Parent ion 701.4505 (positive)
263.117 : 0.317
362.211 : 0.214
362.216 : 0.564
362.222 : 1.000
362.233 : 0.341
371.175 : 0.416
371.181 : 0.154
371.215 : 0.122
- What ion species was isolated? [2M+Na]+
- From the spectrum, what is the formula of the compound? C21H29N3O
- Major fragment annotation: 263.117 C17H15N2O+
- Structure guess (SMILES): C(C)c1nnc(C23CCC2CCN3Cc2cccc(C(C)(C)C)c2)o1
- Give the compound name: rac-(1R,5R)-2-[(3-tert-butylphenyl)methyl]-1-(5-ethyl-1,3,4-oxadiazol-2-yl)-2-azabicyclo[3.2.0]heptane
- Instrument: Bruker timsTOF Pro 2
- Energy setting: 40 eV
- Collision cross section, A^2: 258.6
